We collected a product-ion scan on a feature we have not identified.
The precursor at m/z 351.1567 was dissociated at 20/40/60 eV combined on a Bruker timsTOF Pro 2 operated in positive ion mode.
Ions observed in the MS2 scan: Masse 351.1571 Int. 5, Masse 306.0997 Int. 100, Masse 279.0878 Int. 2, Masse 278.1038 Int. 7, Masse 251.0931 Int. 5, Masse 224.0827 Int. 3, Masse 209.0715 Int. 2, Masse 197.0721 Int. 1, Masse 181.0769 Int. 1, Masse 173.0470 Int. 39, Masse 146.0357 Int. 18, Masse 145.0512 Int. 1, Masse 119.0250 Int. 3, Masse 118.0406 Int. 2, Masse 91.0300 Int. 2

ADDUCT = [M+H]+
NEUTRAL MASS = 350.1491
PRECURSOR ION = C18H19N6O2+
FRAGMENTS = 306.0997 C16H12N5O2+, 278.1038 C15H12N5O+, 173.0470 C8H5N4O+
NEUTRAL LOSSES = C2H7N (dimethylamine or ethylamine) to 306.0997
FORMULA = C18H18N6O2
RDBE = 13
GROUPS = amide, benzene ring, pyridine
SMILES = O=C(NCC)c1ccc(C)c(NC(=O)c2ccc(-n3cncn3)nc2)c1
